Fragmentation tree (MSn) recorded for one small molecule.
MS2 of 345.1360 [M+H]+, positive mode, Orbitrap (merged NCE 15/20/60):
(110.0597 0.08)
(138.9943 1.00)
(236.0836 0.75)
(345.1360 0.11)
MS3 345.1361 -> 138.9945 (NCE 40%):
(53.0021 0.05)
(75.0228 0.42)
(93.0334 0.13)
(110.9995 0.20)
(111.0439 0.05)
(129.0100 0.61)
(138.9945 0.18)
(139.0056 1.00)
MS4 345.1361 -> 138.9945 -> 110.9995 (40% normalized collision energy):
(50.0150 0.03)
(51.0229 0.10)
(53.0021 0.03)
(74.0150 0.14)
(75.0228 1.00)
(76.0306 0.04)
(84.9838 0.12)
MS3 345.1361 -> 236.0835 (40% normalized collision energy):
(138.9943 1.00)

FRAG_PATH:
C19H22ClN2O2+ -(C12H18N2O)-> C7H4ClO+ -(CO)-> C6H4Cl+
C19H22ClN2O2+ -(C6H7NO)-> C13H15ClNO+
formula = C19H21ClN2O2
smiles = Cc1cccnc1OCC1CCN(C(=O)c2ccccc2Cl)CC1
